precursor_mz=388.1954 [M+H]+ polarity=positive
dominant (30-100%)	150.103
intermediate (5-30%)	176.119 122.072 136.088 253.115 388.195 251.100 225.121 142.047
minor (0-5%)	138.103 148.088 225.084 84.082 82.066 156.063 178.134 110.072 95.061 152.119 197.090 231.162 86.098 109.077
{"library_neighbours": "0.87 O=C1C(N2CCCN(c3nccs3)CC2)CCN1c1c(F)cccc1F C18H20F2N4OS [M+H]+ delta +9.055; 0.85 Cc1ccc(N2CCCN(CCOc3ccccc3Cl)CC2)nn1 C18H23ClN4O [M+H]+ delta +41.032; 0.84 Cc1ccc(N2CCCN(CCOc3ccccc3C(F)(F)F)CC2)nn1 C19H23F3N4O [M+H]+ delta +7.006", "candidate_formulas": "C20H23F2N5O (+2.7 ppm), C13H26N9O3P (-3.9 ppm), C19H33NO3S2 (-5.3 ppm); 69 CHNOPSFCl formulas within 10 ppm", "formula": "C20H23F2N5O", "fragments": "253.115 C13H15F2N2O+; 251.100 C13H13F2N2O+; 225.121 C12H15F2N2+", "rdbe": "11", "smiles": "Cc1ccc(N2CCCN(C3CCN(c4c(F)cccc4F)C3=O)CC2)nn1", "instrument": "Bruker timsTOF Pro 2", "collision_energy": "40 eV", "ccs": "186.4"}
